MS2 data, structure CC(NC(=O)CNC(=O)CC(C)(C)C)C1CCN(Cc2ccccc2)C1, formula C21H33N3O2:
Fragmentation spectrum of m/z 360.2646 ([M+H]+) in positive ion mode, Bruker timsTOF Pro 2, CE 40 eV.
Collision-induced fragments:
91.0544 ... 100 C7H7+, 96.0810 ... 15 C6H10N+, 98.0965 ... 4 C6H12N+, 99.0803 ... 9 C6H11O+, 115.1234 ... 4 C6H15N2+, 120.0810 ... 7 C8H10N+
128.1073 ... 2 C7H14NO+, 152.1182 ... 4 C8H14N3+, 156.1022 ... 3 C8H14NO2+, 160.1125 ... 6 C11H14N+, 186.1278 ... 5 C13H16N+, 188.1438 ... 27 C13H18N+
205.1696 ... 11 C13H21N2+, 215.1545 ... 5 C14H19N2+, 262.1918 ... 41 C15H24N3O+, 360.2654 ... 10 C21H34N3O2+
Ion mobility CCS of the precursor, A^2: 192.0
